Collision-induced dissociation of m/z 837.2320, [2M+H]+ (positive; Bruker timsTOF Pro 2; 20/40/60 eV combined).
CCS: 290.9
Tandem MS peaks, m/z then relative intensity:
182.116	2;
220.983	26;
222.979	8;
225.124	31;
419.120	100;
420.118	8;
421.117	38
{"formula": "C21H23ClN2O3S", "fragments": "225.124 C11H17N2O3+", "smiles": "O=C(c1ccc(-c2ccc(Cl)cc2)s1)N1CCCC(C(=O)N2CCOCC2)C1"}
